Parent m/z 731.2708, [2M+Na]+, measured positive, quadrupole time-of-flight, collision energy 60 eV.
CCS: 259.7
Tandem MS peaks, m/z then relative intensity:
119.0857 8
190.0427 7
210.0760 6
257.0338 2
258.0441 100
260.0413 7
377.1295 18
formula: C20H22N2O2S
groups: benzene ring
smiles: n1c(CS(=O)Cc2ccc(C)c(C)c2)noc1Cc1ccccc1C
